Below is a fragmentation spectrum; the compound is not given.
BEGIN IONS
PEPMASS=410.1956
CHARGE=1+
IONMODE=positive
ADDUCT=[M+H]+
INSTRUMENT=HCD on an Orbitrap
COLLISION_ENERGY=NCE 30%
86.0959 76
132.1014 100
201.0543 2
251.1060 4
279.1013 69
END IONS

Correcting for [M+H]+, the parent compound comes out at 410.1956 - 1.0073 = 409.1883 Da.
49 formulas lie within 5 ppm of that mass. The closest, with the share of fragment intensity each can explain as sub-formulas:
C16H31N3O7S +0.1 ppm, 99%
C14H25F2N7O5 -0.5 ppm, 99%
C16H28F5NO5 -1.1 ppm, 99%
C24H27NO5 -1.5 ppm, 100%
C15H29FN5O5P -1.7 ppm, 99%
Tie-break: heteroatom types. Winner C24H27NO5 (-1.5 ppm, RDBE 12); runner-up C16H31N3O7S needs more element kinds.
Explained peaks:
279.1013 C18H15O3+, loss of C6H13NO2
251.1060 C17H15O2+, loss of C7H13NO3
132.1014 C6H14NO2+, loss of C18H14O3
86.0959 C5H12N+, loss of C19H16O5; leucine/isoleucine immonium
Matched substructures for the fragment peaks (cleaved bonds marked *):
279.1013 *Cc1c(O)ccc2c(C)c(Cc3ccccc3)c(=O)oc12
251.1060 *c1ccc2c(C)c(Cc3ccccc3)c(=O)oc2c1*
132.1014 *NC(CC(C)C)C(=O)O
86.0959 *NC(*)CC(C)C
Identification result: EiM07-17296 (C24H27NO5) with SMILES Cc1c(Cc2ccccc2)c(=O)oc2c(CNC(CC(C)C)C(=O)O)c(O)ccc12.
Stereochemistry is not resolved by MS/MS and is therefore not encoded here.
